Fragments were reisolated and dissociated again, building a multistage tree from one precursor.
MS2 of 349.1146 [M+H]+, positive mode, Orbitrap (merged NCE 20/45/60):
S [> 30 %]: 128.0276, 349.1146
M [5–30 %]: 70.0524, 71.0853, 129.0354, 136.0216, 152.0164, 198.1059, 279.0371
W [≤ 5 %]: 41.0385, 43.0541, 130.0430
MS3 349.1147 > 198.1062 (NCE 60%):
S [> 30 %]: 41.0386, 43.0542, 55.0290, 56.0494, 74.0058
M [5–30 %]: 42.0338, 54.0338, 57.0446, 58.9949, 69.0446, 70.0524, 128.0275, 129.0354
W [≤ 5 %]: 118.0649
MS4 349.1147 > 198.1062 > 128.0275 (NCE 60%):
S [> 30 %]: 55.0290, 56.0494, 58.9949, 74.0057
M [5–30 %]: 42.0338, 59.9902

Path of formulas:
C16H21N4OS2+ -(C7H5NOS)-> C9H16N3S+ -(C5H10)-> C4H6N3S+
Give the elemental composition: C16H20N4OS2
Q: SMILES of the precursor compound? CC(C)CCSc1nnc(Cn2c(=O)sc3ccccc32)n1C
